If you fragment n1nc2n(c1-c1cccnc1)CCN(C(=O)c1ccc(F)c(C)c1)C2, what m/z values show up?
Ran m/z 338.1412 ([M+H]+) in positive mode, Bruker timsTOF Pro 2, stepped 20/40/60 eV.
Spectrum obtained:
	137.0404 100.0% "C8H6FO+"
	338.1421 85.9% "C18H17FN5O+"
	109.0453 57.3% "C7H6F+"
	83.0298 8.9%
